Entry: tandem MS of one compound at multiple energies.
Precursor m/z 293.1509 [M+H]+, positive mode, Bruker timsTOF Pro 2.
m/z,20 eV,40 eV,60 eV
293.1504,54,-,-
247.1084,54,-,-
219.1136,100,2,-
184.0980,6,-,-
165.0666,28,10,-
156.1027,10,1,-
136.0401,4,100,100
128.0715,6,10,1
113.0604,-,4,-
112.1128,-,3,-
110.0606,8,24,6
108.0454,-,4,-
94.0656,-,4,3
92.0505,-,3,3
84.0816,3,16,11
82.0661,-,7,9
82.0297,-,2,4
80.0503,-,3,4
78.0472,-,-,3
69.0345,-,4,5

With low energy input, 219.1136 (C12H15N2O2+) is the prominent product ion; with high energy input, 136.0401 (C7H6NO2+) is.
FRAGMENTS: 247.1084 C13H15N2O3+, 219.1136 C12H15N2O2+, 165.0666 C8H9N2O2+, 156.1027 C8H14NO2+, 136.0401 C7H6NO2+, 128.0715 C6H10NO2+, 110.0606 C6H8NO+, 84.0816 C5H10N+
FORMULA: C15H20N2O4
NAME: ethyl 1-(5-cyclopropyl-1,2-oxazole-3-carbonyl)piperidine-4-carboxylate
SMILES: c1(C2CC2)cc(C(=O)N2CCC(C(=O)OCC)CC2)no1
